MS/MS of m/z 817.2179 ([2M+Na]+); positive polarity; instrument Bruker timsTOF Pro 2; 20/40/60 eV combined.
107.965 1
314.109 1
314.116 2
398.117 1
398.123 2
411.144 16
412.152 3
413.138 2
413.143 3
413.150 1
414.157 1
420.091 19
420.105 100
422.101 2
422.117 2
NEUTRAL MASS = 397.1148
FORMULA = C22H20FNO3S
RDBE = 13
SMILES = COc1cc2c(cc1OC)C(c1cccs1)N(C(=O)c1ccc(F)cc1)CC2
